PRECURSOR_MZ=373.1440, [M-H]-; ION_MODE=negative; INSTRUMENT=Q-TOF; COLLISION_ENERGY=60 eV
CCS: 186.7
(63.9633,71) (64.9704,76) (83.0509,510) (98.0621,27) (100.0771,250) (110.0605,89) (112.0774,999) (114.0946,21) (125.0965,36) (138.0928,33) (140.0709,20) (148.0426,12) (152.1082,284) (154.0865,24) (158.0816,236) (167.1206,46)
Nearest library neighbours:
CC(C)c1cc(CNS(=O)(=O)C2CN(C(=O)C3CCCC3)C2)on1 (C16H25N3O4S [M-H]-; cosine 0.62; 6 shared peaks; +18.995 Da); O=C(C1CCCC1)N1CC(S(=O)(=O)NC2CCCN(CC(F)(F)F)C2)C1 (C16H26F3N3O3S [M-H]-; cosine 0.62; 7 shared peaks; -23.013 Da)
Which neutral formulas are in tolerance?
C16H26N2O6S (+0.3 ppm), C18H28Cl2N2O2 (-4.0 ppm), C12H20ClFN10O (+5.0 ppm), C12H28ClFN6S2 (+6.2 ppm), C13H28Cl2N4O4 (+6.7 ppm); 101 CHNOPSFCl formulas within 10 ppm
Suggest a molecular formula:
C16H26N2O6S
What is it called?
2-{1-[(1-cyclopentanecarbonylazetidin-3-yl)sulfonyl]piperidin-3-yl}-2-hydroxyacetic acid
Propose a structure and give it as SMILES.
N1(C(=O)C2CCCC2)CC(S(=O)(=O)N2CCCC(C(O)C(=O)O)C2)C1
